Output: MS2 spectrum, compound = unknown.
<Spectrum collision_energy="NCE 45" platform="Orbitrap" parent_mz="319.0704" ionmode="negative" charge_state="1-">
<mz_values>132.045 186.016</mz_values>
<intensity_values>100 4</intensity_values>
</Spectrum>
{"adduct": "[M-H]-", "formula": "C16H11F3N2O2", "smiles": "Cc1ccc2oc(C(=O)Nc3ccc(C(F)(F)F)cc3)cc2n1"}
